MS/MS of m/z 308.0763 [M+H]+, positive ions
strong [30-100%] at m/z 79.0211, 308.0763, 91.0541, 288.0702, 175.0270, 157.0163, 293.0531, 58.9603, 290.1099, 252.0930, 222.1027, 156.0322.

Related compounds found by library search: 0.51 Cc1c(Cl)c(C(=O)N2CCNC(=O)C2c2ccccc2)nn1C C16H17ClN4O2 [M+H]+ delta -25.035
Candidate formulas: C14H13NO7 (-0.6 ppm), C15H12ClF2N3 (+0.8 ppm), C10H10ClN9O (-2.1 ppm); 29 CHNOPSFCl formulas within 5 ppm
Which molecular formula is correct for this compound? C15H12ClF2N3
Top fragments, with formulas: 293.0531 C14H10ClF2N3+, 288.0702 C15H12ClFN3+, 91.0541 C7H7+
Exam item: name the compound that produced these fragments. 7-[chloro(difluoro)methyl]-5-methyl-2-(4-methylphenyl)pyrazolo[1,5-a]pyrimidine
SMILES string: Cc1ccc(-c2cc3nc(C)cc(C(F)(F)Cl)n3n2)cc1
Instrument: Orbitrap ID-X
Which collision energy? 45% (normalized)
